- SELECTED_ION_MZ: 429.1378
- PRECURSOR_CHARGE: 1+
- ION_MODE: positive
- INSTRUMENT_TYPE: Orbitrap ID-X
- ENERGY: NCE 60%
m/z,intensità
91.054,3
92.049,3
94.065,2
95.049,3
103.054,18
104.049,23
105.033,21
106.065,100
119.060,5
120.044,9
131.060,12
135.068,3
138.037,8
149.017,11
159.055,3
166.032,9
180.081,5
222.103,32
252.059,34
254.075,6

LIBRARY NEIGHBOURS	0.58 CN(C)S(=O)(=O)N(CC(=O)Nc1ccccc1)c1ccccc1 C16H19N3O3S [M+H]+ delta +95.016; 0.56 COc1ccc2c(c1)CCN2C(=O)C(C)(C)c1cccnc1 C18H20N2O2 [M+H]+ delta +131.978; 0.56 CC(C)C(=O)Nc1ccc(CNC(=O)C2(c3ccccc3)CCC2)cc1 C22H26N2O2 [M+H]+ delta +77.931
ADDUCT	[M+H]+
CANDIDATE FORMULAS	C24H20N4O2S (-0.4 ppm), C19H21ClN8S (+1.6 ppm), C11H26ClFN4O10 (-3.8 ppm), C14H26F5N2O3PS (-3.9 ppm), C11H24F3N4O8P (+5.0 ppm); 120 CHNOPSFCl formulas within 5 ppm
FORMULA	C24H20N4O2S
DIAGNOSTIC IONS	105.033 = benzoyl
SMILES	CC(=O)Nc1ccc(C(=O)CSc2nnc(-c3ccccc3)n2-c2ccccc2)cc1
